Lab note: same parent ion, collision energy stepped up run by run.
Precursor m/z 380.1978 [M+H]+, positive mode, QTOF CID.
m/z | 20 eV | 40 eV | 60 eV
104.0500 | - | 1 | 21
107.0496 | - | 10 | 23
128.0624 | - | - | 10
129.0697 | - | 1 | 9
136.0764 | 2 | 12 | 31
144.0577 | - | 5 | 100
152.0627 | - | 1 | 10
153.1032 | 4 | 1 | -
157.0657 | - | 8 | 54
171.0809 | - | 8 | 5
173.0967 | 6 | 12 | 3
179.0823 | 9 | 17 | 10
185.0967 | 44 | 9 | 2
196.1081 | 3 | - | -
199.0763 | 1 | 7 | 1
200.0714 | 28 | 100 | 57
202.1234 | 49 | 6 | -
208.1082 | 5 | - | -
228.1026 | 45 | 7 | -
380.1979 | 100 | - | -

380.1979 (C22H26N3O3+) is most intense at low collision energy but is overtaken by 144.0577 (C8H6N3+) at high collision energy.
- Which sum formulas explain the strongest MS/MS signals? 228.1026 C14H14NO2+, 202.1234 C13H16NO+, 200.0714 C12H10NO2+, 185.0967 C13H13O+, 179.0823 C9H11N2O2+, 173.0967 C12H13O+, 157.0657 C11H9O+, 152.0627 C12H8+
- Which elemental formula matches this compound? C22H25N3O3
- Can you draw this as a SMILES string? COc1ncccc1CCNC(=O)N1CCC2(C=Cc3ccccc3O2)CC1
